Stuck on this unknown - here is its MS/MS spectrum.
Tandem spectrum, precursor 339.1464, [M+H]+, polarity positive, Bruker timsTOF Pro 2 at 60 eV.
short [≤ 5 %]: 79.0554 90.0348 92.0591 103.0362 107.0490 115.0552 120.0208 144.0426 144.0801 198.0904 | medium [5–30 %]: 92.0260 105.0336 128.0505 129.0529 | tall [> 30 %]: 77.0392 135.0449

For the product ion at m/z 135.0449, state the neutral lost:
C10H12N4O
List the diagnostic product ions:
135.0449 = methylenedioxybenzyl or methoxybenzoyl, 105.0336 = benzoyl, 77.0392 = phenyl
Write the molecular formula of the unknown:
C18H18N4O3
Compute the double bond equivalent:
12
Deduced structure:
C(=O)(Nc1cccc(OCCn2cncn2)c1)c1ccccc1OC
